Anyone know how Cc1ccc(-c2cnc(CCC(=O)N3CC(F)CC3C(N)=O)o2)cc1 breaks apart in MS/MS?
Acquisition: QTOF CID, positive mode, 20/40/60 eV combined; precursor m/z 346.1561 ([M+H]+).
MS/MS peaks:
91.0551 5
115.0551 7 C6H8FO+
117.0706 53
172.0767 50 C8H11FNO2+
214.0874 100
346.1570 29 C18H21FN3O3+
Ion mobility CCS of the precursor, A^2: 183.2
